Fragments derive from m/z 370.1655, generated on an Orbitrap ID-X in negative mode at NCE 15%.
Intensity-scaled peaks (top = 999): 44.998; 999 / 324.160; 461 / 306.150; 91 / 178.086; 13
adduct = [M+HCOO]-
neutral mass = 325.1678
precursor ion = C21H24NO5-
fragments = 324.160 C20H22NO3-, 306.150 C20H20NO2-
neutral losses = CH2O2 (formic acid from the adduct) to 324.160
formula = C20H23NO3
rdbe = 10
groups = amide, alcohol, benzene ring
smiles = c1ccc2c(c1)CC(O)(CNC(=O)c1ccc(OC(C)C)cc1)C2
